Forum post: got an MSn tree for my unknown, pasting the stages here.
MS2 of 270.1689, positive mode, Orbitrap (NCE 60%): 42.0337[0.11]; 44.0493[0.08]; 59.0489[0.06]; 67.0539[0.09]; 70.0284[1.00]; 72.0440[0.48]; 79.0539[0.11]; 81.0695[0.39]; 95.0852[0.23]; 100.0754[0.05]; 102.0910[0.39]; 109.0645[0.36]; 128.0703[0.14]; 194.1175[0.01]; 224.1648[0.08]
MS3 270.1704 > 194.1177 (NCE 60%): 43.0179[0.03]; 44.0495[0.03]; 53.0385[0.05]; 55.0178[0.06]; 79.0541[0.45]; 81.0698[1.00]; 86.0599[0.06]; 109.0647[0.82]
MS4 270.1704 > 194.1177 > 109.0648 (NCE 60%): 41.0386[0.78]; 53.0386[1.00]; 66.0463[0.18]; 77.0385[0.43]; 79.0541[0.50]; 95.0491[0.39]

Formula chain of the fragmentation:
C14H24NO4+ -(C3H8O2)-> C11H16NO2+ -(C4H7NO)-> C7H9O+
Question: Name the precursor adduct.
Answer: [M+H]+
Question: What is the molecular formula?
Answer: C14H23NO4
Question: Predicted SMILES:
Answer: CC1COCCN1C(=O)CC1(CC(=O)O)CCCC1
